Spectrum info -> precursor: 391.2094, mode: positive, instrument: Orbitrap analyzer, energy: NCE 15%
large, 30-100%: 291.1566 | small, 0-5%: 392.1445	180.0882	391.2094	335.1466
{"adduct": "[M+H]+", "formula": "C18H26N6O4", "precursor_ion": "C18H27N6O4+", "rdbe": "9", "smiles": "COc1ccc2nnc(CNC(=O)C3CCCN(C(=O)OC(C)(C)C)C3)n2n1"}
